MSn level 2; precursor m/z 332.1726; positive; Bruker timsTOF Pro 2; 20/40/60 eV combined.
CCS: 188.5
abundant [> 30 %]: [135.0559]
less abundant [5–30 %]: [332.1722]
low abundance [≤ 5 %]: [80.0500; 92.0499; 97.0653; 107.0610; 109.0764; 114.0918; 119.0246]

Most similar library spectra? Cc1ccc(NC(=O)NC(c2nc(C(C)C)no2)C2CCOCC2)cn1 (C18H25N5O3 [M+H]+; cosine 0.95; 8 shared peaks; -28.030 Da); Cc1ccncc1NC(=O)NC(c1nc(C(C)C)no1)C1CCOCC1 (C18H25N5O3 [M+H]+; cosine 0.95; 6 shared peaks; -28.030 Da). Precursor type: [M+H]+. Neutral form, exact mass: 331.1644. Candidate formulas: C16H21N5O3 (+2.7 ppm), C10H23F2N5O5 (-4.2 ppm), C10H22N9O2P (+5.8 ppm), C12H27ClFN3O4 (-6.3 ppm), C13H22F5N3O (-9.0 ppm); 35 CHNOPSFCl formulas within 10 ppm. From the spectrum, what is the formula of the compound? C16H21N5O3. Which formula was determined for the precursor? C16H22N5O3+. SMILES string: Cc1ccc(NC(=O)NC(c2nc(C)no2)C2CCOCC2)cn1.
